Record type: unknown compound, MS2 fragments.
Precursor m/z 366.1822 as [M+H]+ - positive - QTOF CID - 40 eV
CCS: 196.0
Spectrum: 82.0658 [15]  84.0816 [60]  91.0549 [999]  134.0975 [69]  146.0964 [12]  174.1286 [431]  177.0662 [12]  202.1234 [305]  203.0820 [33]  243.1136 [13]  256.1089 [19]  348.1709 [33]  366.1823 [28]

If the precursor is [M+H]+, then M = 366.1822 - 1.0073 = 365.1749 Da.
The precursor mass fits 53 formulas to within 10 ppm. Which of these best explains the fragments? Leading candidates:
C14H23N9OS +0.8 ppm, 100%
C21H23N3O3 +2.7 ppm, 100%
C16H24ClN7O +5.0 ppm, 100%
C15H24N7O2P +5.5 ppm, 100%
C14H20FN9O2 +6.9 ppm, 100%
Tied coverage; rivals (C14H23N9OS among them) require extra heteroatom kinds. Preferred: C21H23N3O3, +2.7 ppm, RDBE 12.
Interpreting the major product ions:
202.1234 C13H16NO+, loss of C8H8N2O2
174.1286 C12H16N+, loss of C9H8N2O3
134.0975 C9H12N+, loss of C12H12N2O3
91.0549 C7H7+, loss of C14H17N3O3; benzyl/tropylium
84.0816 C5H10N+, loss of C16H14N2O3; tetrahydropyridinium (piperidine type)
Product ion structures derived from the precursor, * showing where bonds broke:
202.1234 *C(=O)C1CCCN(Cc2ccccc2)C1
174.1286 *C1CCCN(Cc2ccccc2)C1
91.0549 *Cc1ccccc1
84.0816 *C1CCCN(*)C1
Pretty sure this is 1-benzyl-N-(3-oxo-3,4-dihydro-2H-1,4-benzoxazin-7-yl)piperidine-3-carboxamide, C21H23N3O3, SMILES O=C1COc2cc(NC(=O)C3CCCN(Cc4ccccc4)C3)ccc2N1.
